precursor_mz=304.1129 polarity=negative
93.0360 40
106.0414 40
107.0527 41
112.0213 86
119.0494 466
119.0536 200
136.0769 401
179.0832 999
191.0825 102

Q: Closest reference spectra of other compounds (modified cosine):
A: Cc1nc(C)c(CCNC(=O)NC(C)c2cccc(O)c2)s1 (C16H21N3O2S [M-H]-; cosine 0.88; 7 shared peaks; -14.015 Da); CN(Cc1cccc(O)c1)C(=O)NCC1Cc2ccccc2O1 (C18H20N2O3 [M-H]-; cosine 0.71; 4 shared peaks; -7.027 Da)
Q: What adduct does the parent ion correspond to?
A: [M-H]-
Q: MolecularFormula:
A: C15H19N3O2S
Q: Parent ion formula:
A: C15H18N3O2S-
Q: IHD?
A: 8
Q: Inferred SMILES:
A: Cc1cnc(CCNC(=O)NCCc2ccc(O)cc2)s1
Q: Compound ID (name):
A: 1-[2-(4-hydroxyphenyl)ethyl]-3-[2-(5-methyl-1,3-thiazol-2-yl)ethyl]urea
Q: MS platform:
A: Bruker timsTOF Pro 2
Q: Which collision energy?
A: 20/40/60 eV combined
Q: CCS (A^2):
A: 168.1
